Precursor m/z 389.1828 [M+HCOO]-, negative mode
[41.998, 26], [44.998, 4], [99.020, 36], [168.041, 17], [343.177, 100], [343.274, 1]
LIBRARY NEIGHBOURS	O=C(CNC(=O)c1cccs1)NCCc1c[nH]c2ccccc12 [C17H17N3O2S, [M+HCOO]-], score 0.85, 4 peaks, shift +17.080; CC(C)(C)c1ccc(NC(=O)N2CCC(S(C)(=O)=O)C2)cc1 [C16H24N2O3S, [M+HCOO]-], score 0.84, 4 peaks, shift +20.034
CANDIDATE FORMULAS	C16H26F2N4S (-0.1 ppm), C18H24N4O3 (-0.7 ppm), C10H28N6O5S (+1.2 ppm), C12H30Cl2N6O (-3.5 ppm), C11H21FN10O2 (+3.8 ppm); 22 CHNOPSFCl formulas within 5 ppm
FORMULA	C18H24N4O3
FRAGMENTS	343.177 C18H23N4O3-; 168.041 C6H6N3O3-; 99.020 C3H3N2O2-; 41.998 CNO-
DIAGNOSTIC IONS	41.998 = cyanate
SMILES	O=C(NCCN1C(=O)CNC1=O)N1CCC(Cc2ccccc2)CC1
INSTRUMENT	Orbitrap ID-X
COLLISION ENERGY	merged NCE 15/20/60
